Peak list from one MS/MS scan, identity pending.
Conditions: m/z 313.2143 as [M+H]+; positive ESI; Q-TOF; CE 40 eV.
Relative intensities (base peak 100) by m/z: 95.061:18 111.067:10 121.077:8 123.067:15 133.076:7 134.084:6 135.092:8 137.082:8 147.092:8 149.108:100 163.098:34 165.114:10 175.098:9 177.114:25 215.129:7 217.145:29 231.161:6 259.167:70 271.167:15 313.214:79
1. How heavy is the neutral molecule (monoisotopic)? 312.2062
2. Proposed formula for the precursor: C17H25N6+
3. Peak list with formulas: 271.167 C14H19N6+, 259.167 C13H19N6+, 217.145 C12H17N4+, 177.114 C9H13N4+, 163.098 C8H11N4+, 149.108 C9H13N2+, 123.067 C5H7N4+, 95.061 C5H7N2+
4. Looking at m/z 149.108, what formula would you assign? C9H13N2+
5. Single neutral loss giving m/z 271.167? C3H6
6. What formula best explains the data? C17H24N6
7. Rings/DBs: 9
8. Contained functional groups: aniline nitrogen, piperidine, pyrazole, pyrimidine
9. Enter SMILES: n1ccc(C2CCCN(c3cc(NCC4CC4)ncn3)C2)n1C
